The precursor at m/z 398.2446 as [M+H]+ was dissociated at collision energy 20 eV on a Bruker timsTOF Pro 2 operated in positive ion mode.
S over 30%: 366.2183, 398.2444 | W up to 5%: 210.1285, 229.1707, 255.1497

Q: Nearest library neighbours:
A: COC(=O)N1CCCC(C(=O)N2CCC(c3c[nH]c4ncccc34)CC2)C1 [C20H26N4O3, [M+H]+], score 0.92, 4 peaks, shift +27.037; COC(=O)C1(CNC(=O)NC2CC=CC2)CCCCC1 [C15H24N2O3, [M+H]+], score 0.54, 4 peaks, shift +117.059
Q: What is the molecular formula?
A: C23H31N3O3
Q: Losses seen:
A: CH4O (methanol) to 366.2183
Q: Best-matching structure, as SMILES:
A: CCc1cccc2c(C3CCN(C(=O)C4CCCN(C(=O)OC)C4)CC3)c[nH]c12
